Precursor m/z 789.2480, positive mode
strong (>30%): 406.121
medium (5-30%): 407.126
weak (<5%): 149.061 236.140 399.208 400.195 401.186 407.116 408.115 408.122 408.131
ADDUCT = [2M+Na]+
FORMULA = C20H21N3O3S
PRECURSOR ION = C40H42N6NaO6S2+
NAME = 1-[2-(1-benzofuran-2-yl)-1,3-thiazole-4-carbonyl]-N-ethylpiperidine-4-carboxamide
SMILES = CCNC(=O)C1CCN(C(=O)c2csc(-c3cc4ccccc4o3)n2)CC1
INSTRUMENT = Bruker timsTOF Pro 2
COLLISION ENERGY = 60 eV
CCS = 267.4
